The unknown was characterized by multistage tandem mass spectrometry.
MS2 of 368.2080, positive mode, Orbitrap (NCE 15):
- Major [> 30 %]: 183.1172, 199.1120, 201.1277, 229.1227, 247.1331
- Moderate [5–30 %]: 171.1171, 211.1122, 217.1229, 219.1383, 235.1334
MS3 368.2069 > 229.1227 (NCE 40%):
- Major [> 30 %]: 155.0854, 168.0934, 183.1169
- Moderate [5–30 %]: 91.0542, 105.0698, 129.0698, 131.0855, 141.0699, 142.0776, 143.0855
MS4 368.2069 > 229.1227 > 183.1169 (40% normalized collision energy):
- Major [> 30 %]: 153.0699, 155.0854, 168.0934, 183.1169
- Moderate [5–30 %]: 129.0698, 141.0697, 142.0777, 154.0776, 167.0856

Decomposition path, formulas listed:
C19H30NO6+ -(C4H13NO4)-> C15H17O2+ -(CH2O2)-> C14H15+
Fragmented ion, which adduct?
[M+NH4]+
Molecular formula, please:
C19H26O6
What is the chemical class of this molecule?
Lipids and lipid-like molecules > Prenol lipids > Terpene lactones
What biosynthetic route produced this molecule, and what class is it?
Terpenoids > Sesquiterpenoids
Best-matching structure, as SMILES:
C=C(C)C(=O)OC1CC(CO)CCCC(CO)=CC2OC(=O)C(=C)C21
